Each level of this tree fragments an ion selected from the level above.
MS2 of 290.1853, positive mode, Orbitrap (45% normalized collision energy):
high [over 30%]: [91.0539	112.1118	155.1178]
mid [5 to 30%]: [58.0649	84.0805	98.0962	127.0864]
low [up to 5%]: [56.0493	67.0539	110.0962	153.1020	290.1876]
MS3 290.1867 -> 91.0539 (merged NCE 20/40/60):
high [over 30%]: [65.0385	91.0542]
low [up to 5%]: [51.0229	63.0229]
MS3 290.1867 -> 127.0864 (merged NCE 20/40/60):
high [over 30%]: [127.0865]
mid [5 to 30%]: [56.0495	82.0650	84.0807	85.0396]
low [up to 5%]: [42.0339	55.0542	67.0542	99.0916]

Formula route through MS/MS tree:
C16H24N3O2+ -(C9H17N3O2)-> C7H7+
C16H24N3O2+ -(C10H13NO)-> C6H11N2O+
1. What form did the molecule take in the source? [M+H]+
2. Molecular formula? C16H23N3O2
3. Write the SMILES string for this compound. CCN1CCCC1CNC(=O)C(=O)NCc1ccccc1
